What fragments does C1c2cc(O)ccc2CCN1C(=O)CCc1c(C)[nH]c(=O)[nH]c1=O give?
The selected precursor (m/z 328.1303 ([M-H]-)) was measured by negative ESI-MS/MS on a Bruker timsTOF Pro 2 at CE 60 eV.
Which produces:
Tall (over 30%):
119.050,132.045,146.062,148.078
Medium (5 to 30%):
93.037,118.029,125.037,131.038,131.050,190.090
Short (up to 5%):
147.045,174.053
